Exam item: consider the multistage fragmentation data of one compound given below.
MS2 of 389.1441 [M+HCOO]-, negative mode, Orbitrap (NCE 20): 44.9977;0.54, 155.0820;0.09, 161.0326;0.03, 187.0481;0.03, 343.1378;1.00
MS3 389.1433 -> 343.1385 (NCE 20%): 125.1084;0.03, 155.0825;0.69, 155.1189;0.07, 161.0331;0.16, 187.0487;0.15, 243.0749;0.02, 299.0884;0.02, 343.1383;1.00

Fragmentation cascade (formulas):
C16H20F3N4O4- -(CH2O2)-> C15H18F3N4O2-
Q: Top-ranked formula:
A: C15H19F3N4O2
Q: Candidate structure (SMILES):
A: CC(C)CNC(=O)N1CCN(c2ccnc(C(F)(F)F)c2)C(=O)C1
